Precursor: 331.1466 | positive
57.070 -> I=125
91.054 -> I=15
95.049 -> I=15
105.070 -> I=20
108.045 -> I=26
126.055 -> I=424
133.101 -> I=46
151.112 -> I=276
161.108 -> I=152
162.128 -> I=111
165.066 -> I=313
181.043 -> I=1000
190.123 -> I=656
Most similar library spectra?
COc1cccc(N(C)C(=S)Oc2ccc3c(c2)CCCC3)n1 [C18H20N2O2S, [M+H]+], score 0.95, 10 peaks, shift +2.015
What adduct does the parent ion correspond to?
[M+H]+
Neutral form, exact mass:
330.1402
Formula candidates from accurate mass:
C10H26N4O4S2 (-0.7 ppm), C18H22N2O2S (-2.7 ppm), C12H21F3N2O5 (-2.8 ppm), C9H21F2N6O3P (+3.8 ppm); 31 CHNOPSFCl formulas within 5 ppm
Give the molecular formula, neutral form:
C18H22N2O2S
Q: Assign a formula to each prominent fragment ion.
181.043 C8H9N2OS+; 151.112 C10H15O+; 133.101 C10H13+; 57.070 C4H9+
What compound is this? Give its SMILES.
n1c(OC)cccc1N(C)C(=S)Oc1cccc(C(C)(C)C)c1
Molecule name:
Pyributicarb
Instrument:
Orbitrap ID-X
Energy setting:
30% (normalized)
